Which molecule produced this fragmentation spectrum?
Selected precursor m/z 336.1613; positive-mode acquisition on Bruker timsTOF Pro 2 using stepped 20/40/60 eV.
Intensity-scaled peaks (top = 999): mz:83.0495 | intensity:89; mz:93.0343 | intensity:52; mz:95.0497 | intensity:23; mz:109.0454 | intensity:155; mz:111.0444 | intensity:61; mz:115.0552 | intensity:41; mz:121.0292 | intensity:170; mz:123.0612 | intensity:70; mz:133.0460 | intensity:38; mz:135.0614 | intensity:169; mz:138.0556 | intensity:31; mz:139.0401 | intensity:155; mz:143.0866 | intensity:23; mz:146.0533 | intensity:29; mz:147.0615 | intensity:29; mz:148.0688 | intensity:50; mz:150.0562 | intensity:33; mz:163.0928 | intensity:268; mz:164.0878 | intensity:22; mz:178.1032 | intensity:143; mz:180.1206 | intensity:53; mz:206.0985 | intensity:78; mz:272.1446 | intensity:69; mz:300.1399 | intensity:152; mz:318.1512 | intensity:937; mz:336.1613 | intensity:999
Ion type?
[M+H]+
Which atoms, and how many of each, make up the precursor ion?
C18H23FNO4+
Q: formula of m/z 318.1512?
C18H21FNO3+
Neutral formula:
C18H22FNO4
How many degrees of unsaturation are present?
8
Structural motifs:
amide, alcohol, benzene ring, pyrrolidine, aryl fluoride
Give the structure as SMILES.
CC1CCN(C(=O)C2=CC(O)C(O)C(O)C2)C1c1cccc(F)c1
